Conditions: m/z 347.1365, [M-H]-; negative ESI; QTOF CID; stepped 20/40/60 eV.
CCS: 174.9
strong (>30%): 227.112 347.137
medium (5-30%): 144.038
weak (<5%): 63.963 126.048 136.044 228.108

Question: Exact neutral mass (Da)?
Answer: 348.1432
Question: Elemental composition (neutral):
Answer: C14H22F2N4O2S
Question: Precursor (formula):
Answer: C14H21F2N4O2S-
Question: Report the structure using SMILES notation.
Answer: CCCCS(=O)(=O)N1CCC(CNc2nccc(C(F)F)n2)C1
Question: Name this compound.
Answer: N-{[1-(butane-1-sulfonyl)pyrrolidin-3-yl]methyl}-4-(difluoromethyl)pyrimidin-2-amine
